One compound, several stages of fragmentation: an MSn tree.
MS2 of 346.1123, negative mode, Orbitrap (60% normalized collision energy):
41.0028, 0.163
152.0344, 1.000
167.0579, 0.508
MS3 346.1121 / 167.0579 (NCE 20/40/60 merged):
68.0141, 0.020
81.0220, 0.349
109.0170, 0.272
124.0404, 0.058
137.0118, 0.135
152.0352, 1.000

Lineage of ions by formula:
C18H20NO4S-, minus C10H11OS gives C8H9NO3-
{"adduct": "[M-H]-", "formula": "C18H21NO4S", "smiles": "S(CC(=O)Nc1cc(OC)c(OC)c(OC)c1)Cc1ccccc1"}
